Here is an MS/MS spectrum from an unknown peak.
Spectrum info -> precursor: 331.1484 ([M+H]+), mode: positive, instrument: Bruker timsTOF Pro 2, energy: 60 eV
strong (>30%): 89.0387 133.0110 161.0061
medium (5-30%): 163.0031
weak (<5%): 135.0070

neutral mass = 330.1402
precursor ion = C18H23N2O2S+
formula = C18H22N2O2S
rdbe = 9
smiles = N1(C(=O)c2cc3ccccc3s2)CCN(CC2CCCO2)CC1
